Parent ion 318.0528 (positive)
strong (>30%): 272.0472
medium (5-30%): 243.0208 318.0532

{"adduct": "[M+H]+", "formula": "C12H10F3N3O2S", "fragments": "272.0472 C11H9F3N3S+", "rdbe": "8", "smiles": "O=C(O)C(Cc1ccccc1)Nc1nc(C(F)(F)F)ns1", "instrument": "Bruker timsTOF Pro 2", "collision_energy": "20 eV", "ccs": "159.7"}
